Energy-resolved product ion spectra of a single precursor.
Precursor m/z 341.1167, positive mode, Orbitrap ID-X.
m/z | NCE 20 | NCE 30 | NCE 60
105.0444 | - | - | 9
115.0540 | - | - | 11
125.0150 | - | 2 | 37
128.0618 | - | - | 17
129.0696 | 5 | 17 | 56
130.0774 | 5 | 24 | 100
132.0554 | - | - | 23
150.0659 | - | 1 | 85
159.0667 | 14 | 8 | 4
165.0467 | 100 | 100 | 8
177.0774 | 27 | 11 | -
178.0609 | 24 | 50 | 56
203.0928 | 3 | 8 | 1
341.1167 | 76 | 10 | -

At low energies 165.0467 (C10H10Cl+) dominates the spectrum; 130.0774 (C10H10+) does so at high energies.
ADDUCT	[M+H]+
FRAGMENTS	177.0774 C8H9N4O+; 165.0467 C10H10Cl+; 159.0667 C8H7N4+; 132.0554 C7H6N3+; 130.0774 C10H10+; 129.0696 C10H9+; 128.0618 C10H8+; 125.0150 C7H6Cl+
FORMULA	C18H17ClN4O
SMILES	c1cc(C(=O)NC2CC(c3ccc(Cl)cc3)C2)c2[nH]c(C)nc2n1
